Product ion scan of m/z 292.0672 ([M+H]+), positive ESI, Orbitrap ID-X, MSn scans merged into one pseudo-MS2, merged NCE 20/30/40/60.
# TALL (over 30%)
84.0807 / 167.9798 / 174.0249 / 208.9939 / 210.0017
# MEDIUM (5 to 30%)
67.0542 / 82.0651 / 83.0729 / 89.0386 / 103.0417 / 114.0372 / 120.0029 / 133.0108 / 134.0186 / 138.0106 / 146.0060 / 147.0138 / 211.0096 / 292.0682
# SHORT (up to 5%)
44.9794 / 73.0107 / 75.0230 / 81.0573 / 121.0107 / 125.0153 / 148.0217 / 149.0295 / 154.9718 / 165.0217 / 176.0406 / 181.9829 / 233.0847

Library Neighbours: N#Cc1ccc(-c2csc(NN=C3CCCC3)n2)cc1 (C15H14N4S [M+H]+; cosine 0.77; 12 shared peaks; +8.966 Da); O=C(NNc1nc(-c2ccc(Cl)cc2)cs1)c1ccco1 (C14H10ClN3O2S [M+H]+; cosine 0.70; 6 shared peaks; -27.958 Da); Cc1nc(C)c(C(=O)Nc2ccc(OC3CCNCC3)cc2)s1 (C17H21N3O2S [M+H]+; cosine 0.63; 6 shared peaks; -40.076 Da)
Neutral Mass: 291.0597
Candidate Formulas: C14H14ClN3S (+0.8 ppm), C11H9N5O5 (-1.5 ppm), C8H15F2NO6S (+3.8 ppm); 23 CHNOPSFCl formulas within 5 ppm
Formula: C14H14ClN3S
Fragments: 208.9939 C9H6ClN2S+, 174.0249 C9H6N2S+, 84.0807 C5H10N+
Diagnostic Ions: 125.0153 = chlorobenzyl
Smiles: Clc1ccc(-c2csc(NN=C3CCCC3)n2)cc1
Name: CPTH2
